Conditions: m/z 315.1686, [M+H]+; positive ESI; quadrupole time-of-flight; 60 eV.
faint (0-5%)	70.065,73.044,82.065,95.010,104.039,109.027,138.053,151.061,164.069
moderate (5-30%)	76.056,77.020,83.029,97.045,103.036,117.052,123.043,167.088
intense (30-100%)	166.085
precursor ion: C16H22F3N2O+
fragments: 166.085 C7H11F3N+; 123.043 C5H6F3+; 117.052 C6H7F2+; 103.036 C5H5F2+; 97.045 C6H6F+; 83.029 C5H4F+; 77.020 C3H3F2+; 70.065 C4H8N+
formula: C16H21F3N2O
rdbe: 6
smiles: Cc1cc(C)cc(NC(=O)CN2CCCC(C(F)(F)F)C2)c1
name: N-(3,5-dimethylphenyl)-2-[3-(trifluoromethyl)piperidin-1-yl]acetamide
